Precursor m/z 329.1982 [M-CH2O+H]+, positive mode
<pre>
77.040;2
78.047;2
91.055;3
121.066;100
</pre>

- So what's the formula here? C19H26N4O3
- Structure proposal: CC(NCC1OCCN(C)C1c1cncn1C)c1ccc2c(c1)OCO2
- Which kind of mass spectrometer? Bruker timsTOF Pro 2
- CE: 40 eV
- CCS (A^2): 180.0
